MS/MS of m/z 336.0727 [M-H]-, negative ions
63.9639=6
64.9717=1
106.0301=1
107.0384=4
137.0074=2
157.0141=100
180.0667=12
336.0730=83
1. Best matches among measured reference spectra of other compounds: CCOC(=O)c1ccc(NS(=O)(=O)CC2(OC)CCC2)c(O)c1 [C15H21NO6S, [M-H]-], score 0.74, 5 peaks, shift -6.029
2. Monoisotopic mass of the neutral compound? 337.0796
3. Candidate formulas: C17H12FN5S (+0.7 ppm), C13H17F2NO5S (+1.3 ppm), C10H22Cl2FN3O2S (+1.8 ppm), C10H17Cl2N7O2 (-6.2 ppm); 81 CHNOPSFCl formulas within 10 ppm
4. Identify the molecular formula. C13H17F2NO5S
5. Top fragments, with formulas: 180.0667 C9H10NO3-, 157.0141 C4H7F2O2S-, 63.9639 O2S-
6. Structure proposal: CCOC(=O)c1ccc(NS(=O)(=O)CCC(C)(F)F)c(O)c1
7. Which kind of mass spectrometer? Bruker timsTOF Pro 2
8. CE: stepped 20/40/60 eV
9. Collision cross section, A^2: 174.3
